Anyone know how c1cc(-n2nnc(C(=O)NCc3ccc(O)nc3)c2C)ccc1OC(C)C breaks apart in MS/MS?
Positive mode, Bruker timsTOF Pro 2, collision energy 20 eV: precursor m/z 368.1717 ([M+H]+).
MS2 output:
108.0456:102[C6H6NO+] 148.0766:44 174.0561:152 244.1091:216[C13H14N3O2+] 261.1355:999[C13H17N4O2+] 273.1353:40[C14H17N4O2+] 368.1733:96[C19H22N5O3+]
